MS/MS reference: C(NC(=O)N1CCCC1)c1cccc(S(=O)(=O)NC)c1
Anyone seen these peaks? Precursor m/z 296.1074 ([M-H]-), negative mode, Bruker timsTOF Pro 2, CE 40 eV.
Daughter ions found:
63.9629  5 / 64.9704  6 / 92.0248  2 / 93.0332  3
93.9965  100 / 106.0645  4 / 107.0527  3 / 131.0391  5
132.0440  4 / 133.0772  19 / 141.0002  2 / 161.0728  4
170.0285  48 / 197.0373  34 / 197.0423  7 / 225.0348  47
232.1434  2
Ion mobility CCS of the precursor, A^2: 171.8
